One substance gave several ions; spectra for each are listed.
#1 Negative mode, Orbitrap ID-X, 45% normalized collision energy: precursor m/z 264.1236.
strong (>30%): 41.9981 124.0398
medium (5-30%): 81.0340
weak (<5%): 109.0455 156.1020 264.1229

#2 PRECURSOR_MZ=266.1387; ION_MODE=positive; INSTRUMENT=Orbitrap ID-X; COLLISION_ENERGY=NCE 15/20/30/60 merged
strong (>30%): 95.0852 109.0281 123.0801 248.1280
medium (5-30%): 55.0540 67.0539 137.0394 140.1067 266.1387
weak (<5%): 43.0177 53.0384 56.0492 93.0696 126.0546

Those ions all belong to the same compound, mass 265.1309 from 264.1236 as [M-H]-; 265.1314 from 266.1387 as [M+H]+.
Question: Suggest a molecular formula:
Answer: C14H19NO4
Question: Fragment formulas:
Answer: from the [M-H]- precursor, 124.0398 C6H6NO2-, 81.0340 C5H5O-, 41.9981 CNO-
Question: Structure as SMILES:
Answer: Cc1occc1C(=O)NC1CCCCCC1C(=O)O
